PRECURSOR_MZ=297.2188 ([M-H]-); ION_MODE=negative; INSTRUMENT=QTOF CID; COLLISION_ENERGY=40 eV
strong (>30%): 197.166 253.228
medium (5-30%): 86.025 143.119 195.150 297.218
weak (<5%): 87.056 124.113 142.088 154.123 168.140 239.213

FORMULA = C16H30N2O3
SMILES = CCC(C)N(CC(=O)O)CC(=O)NC1CCCC(C)C1C
